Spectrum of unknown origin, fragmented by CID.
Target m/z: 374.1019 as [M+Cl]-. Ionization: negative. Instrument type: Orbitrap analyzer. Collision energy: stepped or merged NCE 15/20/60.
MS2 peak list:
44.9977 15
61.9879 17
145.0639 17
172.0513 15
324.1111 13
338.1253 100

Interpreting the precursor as [M+Cl]- gives M = 374.1019 - 34.9694, i.e. 339.1325 Da.
Of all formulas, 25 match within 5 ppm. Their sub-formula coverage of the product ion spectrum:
C11H18N9O2P +1.2 ppm, 83%
C9H18F5N5O3 -1.4 ppm, 91%
C17H17N5O3 -1.9 ppm, 100%
C9H19ClFN9O2 -2.7 ppm, 82%
C10H22F4N3O3P -2.9 ppm, 91%
Consensus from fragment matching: C17H17N5O3 (-1.9 ppm error, RDBE 12).
Diagnostic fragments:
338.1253 C17H16N5O3-, loss of hydrogen chloride (ClH)
324.1111 C16H14N5O3-, loss of CH3Cl
What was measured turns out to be COc1cccc(C(=O)Nc2ccc(C)c(-n3cnnn3)c2)c1OC, i.e. C17H17N5O3.
